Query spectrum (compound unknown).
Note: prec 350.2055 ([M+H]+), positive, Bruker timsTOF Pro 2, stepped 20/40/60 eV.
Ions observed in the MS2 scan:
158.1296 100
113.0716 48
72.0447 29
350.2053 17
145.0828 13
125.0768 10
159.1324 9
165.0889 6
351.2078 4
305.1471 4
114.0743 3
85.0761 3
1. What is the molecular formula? C16H26F3N3O2
2. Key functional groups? amide; urea; piperazine; trifluoromethyl
3. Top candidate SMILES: CN(C)C(=O)N1CCN(C(=O)CC2CCC(C(F)(F)F)CC2)CC1
